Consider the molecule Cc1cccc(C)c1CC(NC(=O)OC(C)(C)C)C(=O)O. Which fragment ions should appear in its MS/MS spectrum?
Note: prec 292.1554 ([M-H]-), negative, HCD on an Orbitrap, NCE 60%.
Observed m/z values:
  175.0757:5 = C11H11O2-
  163.0757:2 = C10H11O2-
  119.0860:100 = C9H11-
  98.9955:8 = C3HNO3-
  41.9980:62 = CNO-
